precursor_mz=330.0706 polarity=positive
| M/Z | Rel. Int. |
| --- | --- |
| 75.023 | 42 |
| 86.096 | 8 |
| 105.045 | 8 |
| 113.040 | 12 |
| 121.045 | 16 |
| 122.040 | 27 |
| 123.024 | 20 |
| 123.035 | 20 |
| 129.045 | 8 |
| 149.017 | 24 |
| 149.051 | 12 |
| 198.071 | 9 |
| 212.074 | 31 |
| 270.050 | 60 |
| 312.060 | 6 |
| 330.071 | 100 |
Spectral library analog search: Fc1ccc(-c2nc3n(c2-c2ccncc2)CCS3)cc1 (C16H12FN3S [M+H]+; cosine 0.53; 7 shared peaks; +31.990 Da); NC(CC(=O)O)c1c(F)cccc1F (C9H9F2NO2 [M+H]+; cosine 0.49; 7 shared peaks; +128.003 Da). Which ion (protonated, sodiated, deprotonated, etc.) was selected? [M+H]+. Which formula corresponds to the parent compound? C16H12FN3O2S. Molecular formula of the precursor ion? C16H13FN3O2S+. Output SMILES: O=C(O)CSc1nnc(-c2ccc(F)cc2)n1-c1ccccc1. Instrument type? Orbitrap ID-X, MSn scans merged into one pseudo-MS2. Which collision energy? NCE 20/40/45/60 merged.
